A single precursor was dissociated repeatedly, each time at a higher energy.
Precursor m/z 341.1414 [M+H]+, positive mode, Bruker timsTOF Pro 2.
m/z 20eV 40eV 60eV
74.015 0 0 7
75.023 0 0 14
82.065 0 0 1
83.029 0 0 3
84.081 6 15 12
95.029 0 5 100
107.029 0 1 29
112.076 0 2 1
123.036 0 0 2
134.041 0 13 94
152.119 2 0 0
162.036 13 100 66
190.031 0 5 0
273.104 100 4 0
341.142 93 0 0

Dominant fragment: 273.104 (C15H14FN2O2+) at low energy, 95.029 (C6H4F+) at high energy.
formula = C18H17FN4O2
smiles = O=C(c1cc(-c2cccc(F)c2)no1)N1CCCC(n2cccn2)C1
name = 1-[3-(3-fluorophenyl)-1,2-oxazole-5-carbonyl]-3-(1H-pyrazol-1-yl)piperidine
